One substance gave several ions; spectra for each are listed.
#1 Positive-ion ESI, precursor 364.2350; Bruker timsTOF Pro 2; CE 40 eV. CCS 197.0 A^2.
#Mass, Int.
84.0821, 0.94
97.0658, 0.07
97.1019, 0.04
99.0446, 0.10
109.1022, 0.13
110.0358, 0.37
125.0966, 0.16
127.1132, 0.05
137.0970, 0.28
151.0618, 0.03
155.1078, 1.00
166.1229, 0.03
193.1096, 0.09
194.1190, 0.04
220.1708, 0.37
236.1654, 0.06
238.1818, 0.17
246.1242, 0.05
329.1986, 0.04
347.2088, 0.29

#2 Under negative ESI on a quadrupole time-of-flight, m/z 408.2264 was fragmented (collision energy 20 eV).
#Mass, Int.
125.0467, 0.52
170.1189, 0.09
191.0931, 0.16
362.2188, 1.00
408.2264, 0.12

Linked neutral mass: 363.2277 from 364.2350 as [M+H]+; 363.2282 from 408.2264 as [M+HCOO]-
1. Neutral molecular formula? C18H29N5O3
2. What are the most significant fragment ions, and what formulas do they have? from the [M+HCOO]- precursor, 362.2188 C18H28N5O3-, 170.1189 C9H16NO2-, 125.0467 C4H5N4O-
3. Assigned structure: CCCC1CC(C(=O)N2CCC(n3cnc(C(N)=O)c3N)CC2)CCO1
